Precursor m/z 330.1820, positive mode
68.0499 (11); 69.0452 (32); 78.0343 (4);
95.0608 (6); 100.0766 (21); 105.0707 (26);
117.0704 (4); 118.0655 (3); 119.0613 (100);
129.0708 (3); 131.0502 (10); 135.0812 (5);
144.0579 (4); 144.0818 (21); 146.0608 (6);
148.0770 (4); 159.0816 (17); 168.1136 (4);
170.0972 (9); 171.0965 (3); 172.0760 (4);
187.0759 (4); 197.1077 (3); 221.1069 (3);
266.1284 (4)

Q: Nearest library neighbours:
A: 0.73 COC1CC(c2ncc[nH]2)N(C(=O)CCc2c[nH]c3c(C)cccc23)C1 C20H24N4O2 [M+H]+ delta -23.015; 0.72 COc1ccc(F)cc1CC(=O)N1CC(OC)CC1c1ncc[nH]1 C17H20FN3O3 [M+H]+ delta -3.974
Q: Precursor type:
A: [M+H]+
Q: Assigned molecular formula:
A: C18H23N3O3
Q: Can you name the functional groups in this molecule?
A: amide; methoxy; benzene ring; pyrrolidine; imidazole
Q: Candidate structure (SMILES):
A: COCc1cccc(CC(=O)N2CC(OC)CC2c2ncc[nH]2)c1
Q: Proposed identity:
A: 1-[(2S,4R)-2-(1H-imidazol-2-yl)-4-methoxypyrrolidin-1-yl]-2-[3-(methoxymethyl)phenyl]ethan-1-one
Q: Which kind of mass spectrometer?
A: Bruker timsTOF Pro 2
Q: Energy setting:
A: 40 eV
Q: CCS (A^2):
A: 173.2
